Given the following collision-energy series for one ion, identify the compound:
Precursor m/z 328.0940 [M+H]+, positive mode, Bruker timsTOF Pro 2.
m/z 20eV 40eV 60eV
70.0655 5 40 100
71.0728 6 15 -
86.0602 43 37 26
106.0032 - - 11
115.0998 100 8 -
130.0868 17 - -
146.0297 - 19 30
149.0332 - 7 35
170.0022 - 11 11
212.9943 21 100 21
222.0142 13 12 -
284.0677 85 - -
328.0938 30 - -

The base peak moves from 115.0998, C6H13NO+, at the lowest energy to 70.0655, C4H8N+, at the highest.
formula	C11H16F3N3O3S
smiles	CC1CN(S(=O)(=O)c2cn(C)nc2C(F)(F)F)CCCO1
